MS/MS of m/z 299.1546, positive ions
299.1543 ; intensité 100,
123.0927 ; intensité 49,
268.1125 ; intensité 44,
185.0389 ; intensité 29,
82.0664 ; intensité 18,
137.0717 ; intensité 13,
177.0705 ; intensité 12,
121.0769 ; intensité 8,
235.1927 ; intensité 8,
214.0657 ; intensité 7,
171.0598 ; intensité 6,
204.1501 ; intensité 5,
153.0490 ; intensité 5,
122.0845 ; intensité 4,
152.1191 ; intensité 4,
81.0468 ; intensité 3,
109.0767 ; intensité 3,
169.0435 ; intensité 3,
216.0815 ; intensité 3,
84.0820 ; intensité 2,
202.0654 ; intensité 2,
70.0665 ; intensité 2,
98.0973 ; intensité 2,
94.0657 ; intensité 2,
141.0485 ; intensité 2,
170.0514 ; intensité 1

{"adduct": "[M+H]+", "formula": "C13H22N4O2S", "fragments": "268.1125 C12H18N3O2S+, 214.0657 C8H12N3O2S+, 185.0389 C7H9N2O2S+, 177.0705 C6H13N2O2S+, 123.0927 C7H11N2+, 122.0845 C7H10N2+, 121.0769 C7H9N2+, 82.0664 C5H8N+", "neutral_losses": "CH5N (methylamine) to 268.1125", "smiles": "CNCC1CCCN1S(=O)(=O)c1cn2c(n1)CCCC2", "instrument": "Bruker timsTOF Pro 2", "collision_energy": "20/40/60 eV combined"}
